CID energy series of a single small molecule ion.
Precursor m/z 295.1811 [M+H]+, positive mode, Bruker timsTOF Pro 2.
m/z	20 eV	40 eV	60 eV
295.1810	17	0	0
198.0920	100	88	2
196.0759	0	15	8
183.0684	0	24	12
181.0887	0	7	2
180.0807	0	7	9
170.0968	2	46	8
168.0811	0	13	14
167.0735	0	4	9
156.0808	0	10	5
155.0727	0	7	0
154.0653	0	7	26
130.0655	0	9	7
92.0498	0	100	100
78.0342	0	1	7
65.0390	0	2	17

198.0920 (C13H12NO+) is most intense at low collision energy but is overtaken by 92.0498 (C6H6N+) at high collision energy.
Question: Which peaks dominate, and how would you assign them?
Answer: 198.0920 C13H12NO+, 196.0759 C13H10NO+, 183.0684 C12H9NO+, 170.0968 C12H12N+, 168.0811 C12H10N+, 156.0808 C11H10N+, 154.0653 C11H8N+, 92.0498 C6H6N+
Question: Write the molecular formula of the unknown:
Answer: C19H22N2O
Question: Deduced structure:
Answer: c1ccc(COc2ccccc2CNC2C3CCCC32)nc1
